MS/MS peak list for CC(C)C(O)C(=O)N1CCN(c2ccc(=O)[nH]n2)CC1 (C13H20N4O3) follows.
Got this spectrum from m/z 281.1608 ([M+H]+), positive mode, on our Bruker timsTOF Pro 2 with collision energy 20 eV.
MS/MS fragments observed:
(138.067,0.07) "C6H8N3O+"
(181.109,1.00) "C8H13N4O+"
(207.088,0.07) "C9H11N4O2+"
(263.151,0.02) "C13H19N4O2+"
(281.162,0.71) "C13H21N4O3+"
